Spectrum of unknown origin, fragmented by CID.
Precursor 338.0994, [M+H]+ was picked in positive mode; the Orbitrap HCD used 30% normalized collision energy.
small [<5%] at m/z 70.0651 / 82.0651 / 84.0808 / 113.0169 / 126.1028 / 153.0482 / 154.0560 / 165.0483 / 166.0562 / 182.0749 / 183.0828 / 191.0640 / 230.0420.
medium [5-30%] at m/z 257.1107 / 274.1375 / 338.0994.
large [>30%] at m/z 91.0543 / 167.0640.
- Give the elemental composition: C15H19N3O2S2
- Which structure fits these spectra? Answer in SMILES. O=S(=O)(Cc1ccccc1)NCC1CCCN1c1nccs1
